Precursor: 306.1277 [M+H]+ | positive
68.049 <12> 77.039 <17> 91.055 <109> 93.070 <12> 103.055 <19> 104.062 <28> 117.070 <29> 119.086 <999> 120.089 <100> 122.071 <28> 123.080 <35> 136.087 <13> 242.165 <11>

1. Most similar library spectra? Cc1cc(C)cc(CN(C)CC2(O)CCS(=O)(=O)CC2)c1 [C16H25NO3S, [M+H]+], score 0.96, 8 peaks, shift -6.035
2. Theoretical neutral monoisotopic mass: 305.1198
3. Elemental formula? C15H19N3O2S
4. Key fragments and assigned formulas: 119.086 C9H11+; 91.055 C7H7+
5. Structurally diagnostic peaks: 91.055 = benzyl/tropylium
6. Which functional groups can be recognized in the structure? sulfone; benzene ring
7. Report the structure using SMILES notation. [nH]1nc(C2CC2)nc1CS(=O)(=O)Cc1ccc(C)c(C)c1
8. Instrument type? Bruker timsTOF Pro 2
9. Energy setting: 40 eV
10. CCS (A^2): 169.9
